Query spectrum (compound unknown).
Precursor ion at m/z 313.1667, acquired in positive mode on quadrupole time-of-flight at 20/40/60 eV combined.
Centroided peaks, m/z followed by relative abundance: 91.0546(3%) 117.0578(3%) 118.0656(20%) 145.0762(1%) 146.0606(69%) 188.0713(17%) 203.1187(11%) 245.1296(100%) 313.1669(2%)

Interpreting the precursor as [M+H]+ gives M = 313.1667 - 1.0073, i.e. 312.1594 Da.
Mass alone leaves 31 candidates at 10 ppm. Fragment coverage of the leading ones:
C9H22ClFN8O +1.6 ppm, 59%
C8H22FN8O2P +2.2 ppm, 90%
C17H20N4O2 +2.6 ppm, 100%
Of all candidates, C17H20N4O2 explains the product ions best (+2.6 ppm, RDBE 10).
Explaining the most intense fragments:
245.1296 C14H17N2O2+, loss of C3H4N2
203.1187 C12H15N2O+, loss of C5H6N2O
188.0713 C11H10NO2+, loss of C6H11N3
146.0606 C9H8NO+, loss of C8H13N3O
118.0656 C8H8N+, loss of C9H13N3O2
117.0578 C8H7N+, loss of C9H14N3O2
What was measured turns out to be CC(=O)N1CCc2cc(C(=O)NC(C)Cn3ccnc3)ccc21, i.e. C17H20N4O2.
